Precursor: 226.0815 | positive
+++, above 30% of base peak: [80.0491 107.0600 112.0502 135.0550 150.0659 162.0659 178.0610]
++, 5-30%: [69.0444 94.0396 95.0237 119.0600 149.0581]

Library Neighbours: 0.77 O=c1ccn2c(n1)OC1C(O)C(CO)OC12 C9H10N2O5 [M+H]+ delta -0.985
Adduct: [M+H]+
Neutral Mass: 225.0750
Candidate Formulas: C10H12FN3S (+2.8 ppm), C9H11N3O4 (-3.3 ppm), C9H14ClF2NO (+4.6 ppm); 4 CHNOPSFCl formulas within 5 ppm
Formula: C9H11N3O4
Fragments: 178.0610 C8H8N3O2+; 162.0659 C8H8N3O+; 150.0659 C7H8N3O+; 149.0581 C7H7N3O+; 135.0550 C7H7N2O+; 112.0502 C4H6N3O+; 95.0237 C4H3N2O+; 94.0396 C4H4N3+
Smiles: N=c1ccn2c(n1)OC1C(O)C(CO)OC12
Instrument: Orbitrap ID-X
Collision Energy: NCE 60
